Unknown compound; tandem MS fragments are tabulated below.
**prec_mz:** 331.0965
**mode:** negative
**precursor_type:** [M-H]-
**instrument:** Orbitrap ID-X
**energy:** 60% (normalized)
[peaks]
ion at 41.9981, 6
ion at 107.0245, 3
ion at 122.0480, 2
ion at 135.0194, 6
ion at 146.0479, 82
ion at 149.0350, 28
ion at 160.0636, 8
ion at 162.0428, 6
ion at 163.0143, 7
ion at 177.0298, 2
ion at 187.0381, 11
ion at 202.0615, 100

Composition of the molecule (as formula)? C16H17ClN4O2. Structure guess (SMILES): CN(Cc1cc(Cl)cn1C)C(=O)c1ccc2[nH]c(=O)n(C)c2c1. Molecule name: N-[(4-chloro-1-methyl-1H-pyrrol-2-yl)methyl]-N,3-dimethyl-2-oxo-2,3-dihydro-1H-1,3-benzodiazole-5-carboxamide.
